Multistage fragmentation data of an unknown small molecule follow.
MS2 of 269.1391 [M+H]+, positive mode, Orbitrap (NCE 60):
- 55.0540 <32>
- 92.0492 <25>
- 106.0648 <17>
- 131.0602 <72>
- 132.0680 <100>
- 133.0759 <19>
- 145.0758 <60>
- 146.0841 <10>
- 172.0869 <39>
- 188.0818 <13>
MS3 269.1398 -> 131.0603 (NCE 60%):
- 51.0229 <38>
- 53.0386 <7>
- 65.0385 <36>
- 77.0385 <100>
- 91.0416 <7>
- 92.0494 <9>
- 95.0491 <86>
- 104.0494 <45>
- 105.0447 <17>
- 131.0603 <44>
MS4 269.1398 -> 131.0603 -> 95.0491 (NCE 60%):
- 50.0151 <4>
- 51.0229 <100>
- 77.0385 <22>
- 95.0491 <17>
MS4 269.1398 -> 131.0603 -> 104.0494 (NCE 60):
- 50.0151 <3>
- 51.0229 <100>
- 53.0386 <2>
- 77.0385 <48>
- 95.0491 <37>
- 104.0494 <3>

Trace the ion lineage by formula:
C15H17N4O+ -(C7H10N2O)-> C8H7N2+ -(CHN)-> C7H6N+
Neutral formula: C15H16N4O
In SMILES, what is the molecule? Cc1nc2ccccc2n1Cc1noc(C2(C)CC2)n1
